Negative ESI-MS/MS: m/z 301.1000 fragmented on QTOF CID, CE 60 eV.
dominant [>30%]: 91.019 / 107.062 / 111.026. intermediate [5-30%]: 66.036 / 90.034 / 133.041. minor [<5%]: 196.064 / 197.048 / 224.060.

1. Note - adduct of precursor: [M-H]-
2. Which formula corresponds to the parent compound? C16H15FN2O3
3. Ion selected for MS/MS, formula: C16H14FN2O3-
4. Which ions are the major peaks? 111.026 C6H4FO-, 107.062 C6H7N2-, 91.019 C6H3O-
5. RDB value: 10
6. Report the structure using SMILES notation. CCC(=O)Nc1cccc(NC(=O)c2ccc(O)cc2F)c1
7. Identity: 2-fluoro-4-hydroxy-N-(3-propanamidophenyl)benzamide
